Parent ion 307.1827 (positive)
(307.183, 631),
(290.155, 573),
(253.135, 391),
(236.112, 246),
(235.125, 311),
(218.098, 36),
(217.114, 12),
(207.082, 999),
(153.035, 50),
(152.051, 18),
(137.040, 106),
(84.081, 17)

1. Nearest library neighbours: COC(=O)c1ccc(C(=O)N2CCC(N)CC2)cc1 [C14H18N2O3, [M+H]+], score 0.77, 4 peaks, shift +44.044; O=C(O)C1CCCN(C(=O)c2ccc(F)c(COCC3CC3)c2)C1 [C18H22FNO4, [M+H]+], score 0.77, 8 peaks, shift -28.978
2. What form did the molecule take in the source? [M+H]+
3. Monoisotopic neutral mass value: 306.1744
4. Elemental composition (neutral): C17H23FN2O2
5. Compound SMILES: NC1CCCN(C(=O)c2ccc(F)c(COCC3CC3)c2)C1
6. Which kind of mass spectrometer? Bruker timsTOF Pro 2
7. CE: 20 eV
8. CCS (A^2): 182.3
